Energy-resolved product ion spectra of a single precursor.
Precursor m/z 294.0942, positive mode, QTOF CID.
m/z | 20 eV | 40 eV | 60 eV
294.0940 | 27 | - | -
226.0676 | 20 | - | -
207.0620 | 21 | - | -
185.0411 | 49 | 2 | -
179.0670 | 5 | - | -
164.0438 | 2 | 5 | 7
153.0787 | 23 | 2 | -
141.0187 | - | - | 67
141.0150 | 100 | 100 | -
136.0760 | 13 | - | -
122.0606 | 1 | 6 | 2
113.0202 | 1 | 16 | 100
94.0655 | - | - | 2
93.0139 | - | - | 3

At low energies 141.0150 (C7H3F2O+) dominates the spectrum; 113.0202 (C6H3F2+) does so at high energies.
ADDUCT	[M+H]+
FORMULA	C15H13F2NO3
SMILES	c1ccc(F)c(F)c1C(=O)N1CCOC(c2ccco2)C1
